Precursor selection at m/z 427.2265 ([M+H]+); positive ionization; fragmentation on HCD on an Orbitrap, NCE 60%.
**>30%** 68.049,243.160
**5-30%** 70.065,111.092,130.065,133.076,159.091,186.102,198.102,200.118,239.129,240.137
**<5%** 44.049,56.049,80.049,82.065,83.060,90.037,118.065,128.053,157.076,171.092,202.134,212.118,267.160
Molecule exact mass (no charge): 426.2202
Candidate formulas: C20H32FN4O3P (-0.9 ppm), C22H30N6OS (-2.2 ppm), C14H31FN8O4S (+4.5 ppm); 53 CHNOPSFCl formulas within 5 ppm
From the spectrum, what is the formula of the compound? C22H30N6OS
What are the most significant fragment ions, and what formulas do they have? 243.160 C14H19N4+, 200.118 C12H14N3+, 68.049 C4H6N+
Functional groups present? amide; secondary amine; tertiary amine; thioether; benzene ring; piperazine; pyrrolidine
Canonical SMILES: C1NC(C(=O)N2CCSC2)CC1N1CCN(c2cc(C)nn2-c2ccccc2)CC1
Compound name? Teneligliptin
